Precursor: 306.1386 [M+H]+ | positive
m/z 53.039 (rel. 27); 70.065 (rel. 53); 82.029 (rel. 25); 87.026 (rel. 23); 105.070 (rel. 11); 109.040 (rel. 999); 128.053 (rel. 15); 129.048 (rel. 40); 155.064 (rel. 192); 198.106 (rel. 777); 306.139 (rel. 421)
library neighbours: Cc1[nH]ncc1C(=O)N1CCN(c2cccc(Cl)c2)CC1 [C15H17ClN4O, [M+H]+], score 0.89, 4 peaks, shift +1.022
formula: C14H19N5OS
precursor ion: C14H20N5OS+
groups: amide, piperazine, pyrazole, thiazole
smiles: Cc1nc(N2CCN(C(=O)c3cn[nH]c3C)CC2)sc1C
instrument: Orbitrap ID-X
collision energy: merged NCE 20/30/60
